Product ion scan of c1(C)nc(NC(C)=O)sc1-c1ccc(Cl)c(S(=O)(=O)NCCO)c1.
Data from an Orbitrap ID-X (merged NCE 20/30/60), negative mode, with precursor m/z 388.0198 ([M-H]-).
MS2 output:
strong (>30%): 388.0178
medium (5-30%): 83.0247 259.0537 281.0147 295.0204 310.0314 346.0075 352.0414
weak (<5%): 64.9699 231.0592 239.0045 253.0103 277.9707
